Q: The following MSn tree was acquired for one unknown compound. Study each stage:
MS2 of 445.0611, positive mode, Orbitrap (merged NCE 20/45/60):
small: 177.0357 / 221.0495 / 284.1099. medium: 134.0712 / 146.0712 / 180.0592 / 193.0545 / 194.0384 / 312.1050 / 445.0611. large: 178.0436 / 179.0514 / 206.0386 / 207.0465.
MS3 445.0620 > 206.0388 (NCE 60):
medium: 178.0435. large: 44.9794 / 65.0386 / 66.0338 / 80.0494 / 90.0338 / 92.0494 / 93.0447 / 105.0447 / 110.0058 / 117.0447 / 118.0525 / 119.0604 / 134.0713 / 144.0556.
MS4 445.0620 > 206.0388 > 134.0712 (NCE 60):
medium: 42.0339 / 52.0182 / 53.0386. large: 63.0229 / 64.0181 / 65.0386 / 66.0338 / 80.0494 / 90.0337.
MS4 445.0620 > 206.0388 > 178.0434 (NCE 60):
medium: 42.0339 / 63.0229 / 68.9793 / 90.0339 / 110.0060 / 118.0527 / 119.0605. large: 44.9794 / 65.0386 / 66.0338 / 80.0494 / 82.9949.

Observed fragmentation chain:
C17H16F3N4O3S2+ -(C8H8F3NO2S)-> C9H8N3OS+ -(CO)-> C8H8N3S+
1. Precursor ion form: [M+H]+
2. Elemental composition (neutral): C17H15F3N4O3S2
3. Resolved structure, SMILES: Cc1nnc2sc(C(=O)NCc3ccc(S(=O)(=O)C(F)(F)F)cc3)c(N)c2c1C
